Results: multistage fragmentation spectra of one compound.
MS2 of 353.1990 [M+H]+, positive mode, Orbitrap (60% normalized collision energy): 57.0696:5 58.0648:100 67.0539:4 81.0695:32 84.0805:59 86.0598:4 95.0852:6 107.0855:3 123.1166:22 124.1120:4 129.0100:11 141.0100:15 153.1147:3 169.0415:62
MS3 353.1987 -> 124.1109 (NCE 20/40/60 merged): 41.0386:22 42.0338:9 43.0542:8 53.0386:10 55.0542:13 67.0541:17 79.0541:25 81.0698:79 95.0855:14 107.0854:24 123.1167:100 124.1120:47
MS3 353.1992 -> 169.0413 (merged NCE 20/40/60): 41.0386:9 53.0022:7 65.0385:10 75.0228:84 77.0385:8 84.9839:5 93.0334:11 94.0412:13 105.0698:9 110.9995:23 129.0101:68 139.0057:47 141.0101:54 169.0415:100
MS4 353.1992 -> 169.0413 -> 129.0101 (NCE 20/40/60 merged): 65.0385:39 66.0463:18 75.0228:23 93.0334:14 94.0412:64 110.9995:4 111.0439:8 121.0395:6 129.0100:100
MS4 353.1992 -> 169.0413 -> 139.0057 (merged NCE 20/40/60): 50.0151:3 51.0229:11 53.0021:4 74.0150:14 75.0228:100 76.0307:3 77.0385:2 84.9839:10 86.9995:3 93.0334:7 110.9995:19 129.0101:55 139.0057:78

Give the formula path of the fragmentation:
C19H30ClN2O2+ -(C10H20N2O)-> C9H10ClO+ -(C3H4)-> C6H6ClO+
Formula: C19H29ClN2O2
Structural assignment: CC1(C)CC(NC(=O)C(C)(C)Oc2ccc(Cl)cc2)CC(C)(C)N1
